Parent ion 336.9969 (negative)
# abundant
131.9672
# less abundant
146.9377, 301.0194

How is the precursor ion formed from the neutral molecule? [M+Cl]-
Enter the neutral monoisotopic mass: 302.0281
Give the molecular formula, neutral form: C15H11ClN2OS
Main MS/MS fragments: 301.0194 C15H10ClN2OS-
What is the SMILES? Cc1nc(Cl)sc1C(=O)Nc1ccc2ccccc2c1
Instrument: Orbitrap ID-X
CE: NCE 30%
